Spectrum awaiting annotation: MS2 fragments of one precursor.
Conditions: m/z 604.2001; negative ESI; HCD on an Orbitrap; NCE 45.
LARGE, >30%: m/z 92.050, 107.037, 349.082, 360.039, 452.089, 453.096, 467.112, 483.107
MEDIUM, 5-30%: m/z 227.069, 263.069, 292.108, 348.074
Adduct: [M-H]-
Formula: C32H27F4N5O3
Smiles: CCOc1ccc(-n2c(C(C)N(Cc3cccnc3)C(=O)Cc3ccc(F)c(C(F)(F)F)c3)nc3ncccc3c2=O)cc1
